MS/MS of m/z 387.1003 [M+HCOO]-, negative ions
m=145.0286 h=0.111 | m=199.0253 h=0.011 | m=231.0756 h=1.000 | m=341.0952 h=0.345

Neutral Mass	342.1014
Formula	C16H17F3N2OS
Fragments	341.0952 C16H16F3N2OS-, 231.0756 C10H10F3N2O-
Groups	urea; benzene ring; thiophene; trifluoromethyl
Smiles	CC(NC(=O)NCCc1cccs1)c1cccc(C(F)(F)F)c1
Instrument	Bruker timsTOF Pro 2
Collision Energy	stepped 20/40/60 eV
Ccs	190.8
